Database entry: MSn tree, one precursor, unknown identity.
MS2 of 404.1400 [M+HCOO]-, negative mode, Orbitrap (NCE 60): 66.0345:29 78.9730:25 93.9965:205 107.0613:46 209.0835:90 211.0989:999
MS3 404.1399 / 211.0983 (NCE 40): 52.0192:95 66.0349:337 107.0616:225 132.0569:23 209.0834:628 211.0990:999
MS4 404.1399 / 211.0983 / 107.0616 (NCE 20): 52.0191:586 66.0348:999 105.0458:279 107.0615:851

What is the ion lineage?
C18H22N5O4S-, minus C6H11NO4S gives C12H11N4-
1. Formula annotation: C17H21N5O2S
2. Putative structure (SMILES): N(C1CC(Nc2nc(-c3cccnc3)nc3c2CCC3)C1)S(C)(=O)=O
